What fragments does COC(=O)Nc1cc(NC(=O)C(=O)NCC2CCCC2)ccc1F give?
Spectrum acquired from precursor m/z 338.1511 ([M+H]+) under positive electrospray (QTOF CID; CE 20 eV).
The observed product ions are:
1) 83.0858  14 <C6H11+>
2) 153.0464  28 <C7H6FN2O+>
3) 185.0728  100 <C8H10FN2O2+>
4) 195.0571  12 <C9H8FN2O2+>
5) 224.0475  14 <C9H7FN3O3+>
6) 256.0730  5 <C10H11FN3O4+>
7) 306.1253  12 <C15H17FN3O3+>
8) 338.1517  8 <C16H21FN3O4+>
Ion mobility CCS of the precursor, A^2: 174.0
